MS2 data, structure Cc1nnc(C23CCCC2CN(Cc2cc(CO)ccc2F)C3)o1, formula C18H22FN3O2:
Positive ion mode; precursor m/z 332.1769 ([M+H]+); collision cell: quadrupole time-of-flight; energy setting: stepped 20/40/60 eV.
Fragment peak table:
mass 332.1773 height 100 label C18H23FN3O2+; mass 139.0561 height 91 label C8H8FO+; mass 123.0610 height 75 label C8H8F+; mass 314.1673 height 31 label C18H21FN3O+; mass 109.0463 height 20 label C7H6F+; mass 210.1285 height 15 label C12H17FNO+; mass 91.0546 height 13 label C7H7+; mass 294.1610 height 10; mass 103.0549 height 9; mass 105.0705 height 6; mass 77.0390 height 5 label C6H5+; mass 95.0295 height 5 label C6H4F+; mass 144.0812 height 4 label C10H10N+; mass 111.0603 height 3 label C7H8F+; mass 165.1031 height 3; mass 137.0403 height 3 label C8H6FO+; mass 96.0371 height 3 label C6H5F+; mass 192.1139 height 2; mass 119.0497 height 2 label C8H7O+; mass 101.0388 height 2 label C8H5+
